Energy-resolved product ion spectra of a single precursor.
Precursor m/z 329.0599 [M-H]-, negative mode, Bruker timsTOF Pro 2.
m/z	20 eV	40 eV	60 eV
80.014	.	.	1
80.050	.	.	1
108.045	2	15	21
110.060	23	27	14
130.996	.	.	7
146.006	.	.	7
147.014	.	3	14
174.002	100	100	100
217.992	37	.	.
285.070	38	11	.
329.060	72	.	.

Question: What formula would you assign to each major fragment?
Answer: 285.070 C15H13N2O2S-; 217.992 C10H4NO3S-; 174.002 C9H4NOS-; 110.060 C6H8NO-; 108.045 C6H6NO-
Question: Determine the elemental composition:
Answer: C16H14N2O4S
Question: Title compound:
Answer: 5-(4-cyanooxane-4-amido)-1-benzothiophene-2-carboxylic acid
Question: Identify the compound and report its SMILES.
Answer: N#CC1(C(=O)Nc2ccc3sc(C(=O)O)cc3c2)CCOCC1
